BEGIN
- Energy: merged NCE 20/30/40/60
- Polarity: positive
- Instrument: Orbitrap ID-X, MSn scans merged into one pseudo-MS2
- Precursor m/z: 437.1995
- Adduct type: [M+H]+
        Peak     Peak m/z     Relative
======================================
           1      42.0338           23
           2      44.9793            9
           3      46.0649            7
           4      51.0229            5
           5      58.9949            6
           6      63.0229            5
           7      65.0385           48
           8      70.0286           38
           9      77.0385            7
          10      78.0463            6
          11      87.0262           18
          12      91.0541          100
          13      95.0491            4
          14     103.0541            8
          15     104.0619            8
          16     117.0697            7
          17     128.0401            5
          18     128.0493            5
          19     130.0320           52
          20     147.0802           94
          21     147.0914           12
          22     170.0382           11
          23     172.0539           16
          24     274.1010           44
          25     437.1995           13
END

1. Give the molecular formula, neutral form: C24H28N4O2S
2. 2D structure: c1cccc(CC(NC(=O)c2ccc(C(C)C)cc2)c2nnc(N3CCSCC3)o2)c1
